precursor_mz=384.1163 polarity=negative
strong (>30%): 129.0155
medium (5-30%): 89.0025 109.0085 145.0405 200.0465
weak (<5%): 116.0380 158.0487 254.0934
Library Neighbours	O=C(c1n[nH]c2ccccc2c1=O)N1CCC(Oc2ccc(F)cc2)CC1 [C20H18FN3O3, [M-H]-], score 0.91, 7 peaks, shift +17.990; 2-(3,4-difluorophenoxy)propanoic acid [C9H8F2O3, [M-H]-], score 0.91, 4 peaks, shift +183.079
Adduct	[M-H]-
Candidate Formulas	C20H17F2N3O3 (-0.6 ppm), C18H16F5N3O (+5.8 ppm), C11H13F6N9 (+9.8 ppm); 123 CHNOPSFCl formulas within 10 ppm
Formula	C20H17F2N3O3
Smiles	O=C(c1n[nH]c2ccccc2c1=O)N1CCC(Oc2ccc(F)cc2F)CC1
Name	3-[4-(2,4-difluorophenoxy)piperidine-1-carbonyl]-1,4-dihydrocinnolin-4-one
Instrument	Bruker timsTOF Pro 2
Collision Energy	60 eV
Ccs	191.7
